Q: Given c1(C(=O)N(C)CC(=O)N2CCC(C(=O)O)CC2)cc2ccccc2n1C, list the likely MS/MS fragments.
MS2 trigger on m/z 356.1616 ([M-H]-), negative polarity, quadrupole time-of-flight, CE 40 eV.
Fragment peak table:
strong (>30%): 128.0712 [C6H10NO2-]
medium (5-30%): 130.0656 [C9H8N-] 166.0747 [C8H10N2O2-] 297.1486
weak (<5%): 116.0492 [C8H6N-] 184.0645 [C11H8N2O-] 186.0790 201.1037 [C12H13N2O-] 213.0665 [C12H9N2O2-]
Ion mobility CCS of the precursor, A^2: 201.5
